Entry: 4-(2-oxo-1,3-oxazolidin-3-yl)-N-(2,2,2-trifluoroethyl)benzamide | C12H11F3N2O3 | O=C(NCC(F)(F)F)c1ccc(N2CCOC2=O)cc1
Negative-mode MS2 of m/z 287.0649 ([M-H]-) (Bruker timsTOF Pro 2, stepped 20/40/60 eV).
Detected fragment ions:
68.9962 : 85 = CF3-
103.9953 : 130 = C3F2NO-
155.0621 : 84
183.0568 : 63 = C11H7N2O-
203.0632 : 474 = C11H8FN2O-
223.0685 : 170 = C11H9F2N2O-
267.0590 : 237 = C12H9F2N2O3-
287.0652 : 1000 = C12H10F3N2O3-
Ion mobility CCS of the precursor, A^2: 164.5
